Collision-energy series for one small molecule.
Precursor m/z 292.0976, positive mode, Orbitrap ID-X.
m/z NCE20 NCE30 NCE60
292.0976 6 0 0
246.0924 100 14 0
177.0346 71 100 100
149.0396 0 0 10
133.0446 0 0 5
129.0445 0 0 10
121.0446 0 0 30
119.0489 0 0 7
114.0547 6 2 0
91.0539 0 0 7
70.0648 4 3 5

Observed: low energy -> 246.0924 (C14H13FNO2+) base peak; high energy -> 177.0346 (C10H6FO2+) base peak.
{"adduct": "[M+H]+", "formula": "C15H14FNO4", "smiles": "Cc1c(C(=O)N2CCCC2C(=O)O)oc2c(F)cccc12"}
